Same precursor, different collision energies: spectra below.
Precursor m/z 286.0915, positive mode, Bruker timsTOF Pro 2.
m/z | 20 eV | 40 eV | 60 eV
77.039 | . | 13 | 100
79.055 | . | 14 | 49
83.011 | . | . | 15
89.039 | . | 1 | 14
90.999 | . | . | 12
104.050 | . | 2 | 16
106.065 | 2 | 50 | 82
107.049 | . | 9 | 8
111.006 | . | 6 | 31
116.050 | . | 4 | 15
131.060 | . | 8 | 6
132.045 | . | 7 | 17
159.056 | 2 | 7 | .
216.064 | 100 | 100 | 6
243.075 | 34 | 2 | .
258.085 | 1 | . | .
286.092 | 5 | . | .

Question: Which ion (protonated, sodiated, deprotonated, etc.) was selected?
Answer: [M+H]+
Question: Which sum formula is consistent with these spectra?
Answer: C11H10F3N5O
Question: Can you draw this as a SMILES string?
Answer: O=C(CC(F)(F)F)Nc1cccc(Cc2nn[nH]n2)c1
